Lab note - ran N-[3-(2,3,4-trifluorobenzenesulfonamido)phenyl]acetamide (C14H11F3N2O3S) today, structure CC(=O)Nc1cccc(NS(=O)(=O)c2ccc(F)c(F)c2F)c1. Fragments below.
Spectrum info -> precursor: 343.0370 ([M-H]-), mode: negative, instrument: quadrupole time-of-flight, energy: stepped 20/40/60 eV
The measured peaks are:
            m/z    intensidad %      asignación
       107.0615               6         C6H7N2-
       111.0051               3          C6HF2-
       131.0114               4         C6H2F3-
       147.0063               2
       148.0644               4        C8H8N2O-
       149.0721               5        C8H9N2O-
       216.0503              15
       217.0581              13
       259.0686               7
       261.0138               5    C12H6FN2O2S-
       280.0122               3   C12H6F2N2O2S-
       281.0193               8   C12H7F2N2O2S-
       323.0300              21   C14H9F2N2O3S-
       343.0371             100  C14H10F3N2O3S-
Collision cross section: 169.6
